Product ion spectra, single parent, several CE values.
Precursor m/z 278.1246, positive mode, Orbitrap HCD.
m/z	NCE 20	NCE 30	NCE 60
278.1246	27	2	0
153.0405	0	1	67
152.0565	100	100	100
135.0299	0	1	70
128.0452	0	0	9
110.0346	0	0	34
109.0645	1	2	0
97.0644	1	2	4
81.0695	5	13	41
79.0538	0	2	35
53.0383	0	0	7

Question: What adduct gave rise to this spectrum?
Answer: [M+H]+
Question: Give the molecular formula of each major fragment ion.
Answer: 152.0565 C5H6N5O+; 135.0299 C5H3N4O+; 81.0695 C6H9+; 79.0538 C6H7+
Question: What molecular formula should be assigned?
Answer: C12H15N5O3
Question: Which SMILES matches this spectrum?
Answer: C=C1C(CO)C(O)CC1n1cnc2c(=O)nc(N)[nH]c21
Question: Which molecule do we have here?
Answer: Entecavir
